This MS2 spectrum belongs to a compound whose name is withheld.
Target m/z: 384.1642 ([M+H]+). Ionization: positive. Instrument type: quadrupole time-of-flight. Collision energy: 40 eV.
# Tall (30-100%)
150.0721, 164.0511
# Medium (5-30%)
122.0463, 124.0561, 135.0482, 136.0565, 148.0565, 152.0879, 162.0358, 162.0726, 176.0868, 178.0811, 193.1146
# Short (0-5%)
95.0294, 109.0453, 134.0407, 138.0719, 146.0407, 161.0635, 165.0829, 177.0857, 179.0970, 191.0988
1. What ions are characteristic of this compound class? 109.0453 = fluorobenzyl
2. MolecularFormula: C20H19F2N5O
3. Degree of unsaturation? 13
4. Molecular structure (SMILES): c1(C(=O)N2CCN(c3ccccc3F)CC2C)cn(-c2ccc(F)cc2)nn1
5. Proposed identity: 4-(2-fluorophenyl)-1-[1-(4-fluorophenyl)-1H-1,2,3-triazole-4-carbonyl]-2-methylpiperazine
